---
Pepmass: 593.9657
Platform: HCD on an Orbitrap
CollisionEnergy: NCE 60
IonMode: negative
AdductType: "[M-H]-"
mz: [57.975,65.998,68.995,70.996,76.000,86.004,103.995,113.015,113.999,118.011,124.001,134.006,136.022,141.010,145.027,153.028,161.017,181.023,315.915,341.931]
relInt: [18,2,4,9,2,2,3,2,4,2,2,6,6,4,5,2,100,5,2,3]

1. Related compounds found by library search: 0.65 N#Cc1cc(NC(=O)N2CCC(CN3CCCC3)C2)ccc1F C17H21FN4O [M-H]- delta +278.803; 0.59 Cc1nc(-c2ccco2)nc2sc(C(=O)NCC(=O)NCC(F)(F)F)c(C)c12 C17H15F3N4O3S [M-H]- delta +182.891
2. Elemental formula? C20H14Cl3F6N3O3S
3. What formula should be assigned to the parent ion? C20H13Cl3F6N3O3S-
4. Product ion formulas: 181.023 C5H4F3N2O2-; 161.017 C5H3F2N2O2-; 136.022 C7H6NS-
5. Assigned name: Lotilaner
6. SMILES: Cc1cc(C2=NOC(c3cc(Cl)c(Cl)c(Cl)c3)(C(F)(F)F)C2)sc1C(=O)NCC(=O)NCC(F)(F)F
